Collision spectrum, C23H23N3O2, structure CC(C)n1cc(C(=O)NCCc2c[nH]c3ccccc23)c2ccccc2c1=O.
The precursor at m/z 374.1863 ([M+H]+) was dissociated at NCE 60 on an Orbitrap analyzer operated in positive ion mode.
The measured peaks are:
MZ	187.123	172.039	162.055	144.080	144.044	132.068	131.060	89.038
Relative intensity	4	100	4	24	10	3	6	3
ann	C12H15N2+	C10H6NO2+	-	C10H10N+	C9H6NO+	-	-	-
